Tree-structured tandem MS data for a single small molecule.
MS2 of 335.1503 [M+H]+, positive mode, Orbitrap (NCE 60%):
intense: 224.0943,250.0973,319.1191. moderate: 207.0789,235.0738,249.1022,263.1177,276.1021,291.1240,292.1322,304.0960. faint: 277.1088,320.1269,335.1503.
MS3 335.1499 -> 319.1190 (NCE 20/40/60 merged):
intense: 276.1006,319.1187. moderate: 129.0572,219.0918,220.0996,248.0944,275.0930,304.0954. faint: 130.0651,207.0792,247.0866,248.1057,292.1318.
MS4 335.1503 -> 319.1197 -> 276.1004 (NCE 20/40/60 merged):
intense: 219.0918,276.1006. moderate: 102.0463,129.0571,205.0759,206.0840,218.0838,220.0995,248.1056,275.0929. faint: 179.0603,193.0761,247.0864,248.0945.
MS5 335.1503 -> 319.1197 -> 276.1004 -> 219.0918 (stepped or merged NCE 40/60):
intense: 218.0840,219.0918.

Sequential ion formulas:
C19H19N4O2+ -(CH4)-> C18H15N4O2+ -(C2H3O)-> C16H12N4O+
Formula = C19H18N4O2
Class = Benzimidazoles / Phenylbenzimidazoles
Smiles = COc1ccc(-c2nc3ccc(C4=NNC(=O)CC4C)cc3[nH]2)cc1
Name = pimobendan
